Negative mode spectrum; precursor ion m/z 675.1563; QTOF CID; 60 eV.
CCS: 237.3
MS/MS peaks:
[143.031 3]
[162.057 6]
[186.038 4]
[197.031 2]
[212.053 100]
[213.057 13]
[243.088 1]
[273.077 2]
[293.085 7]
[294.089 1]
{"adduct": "[2M-H]-", "formula": "C14H12F2N4O4", "smiles": "O=C(O)C1Cn2cnnc2CN1C(=O)c1cccc(OC(F)F)c1"}
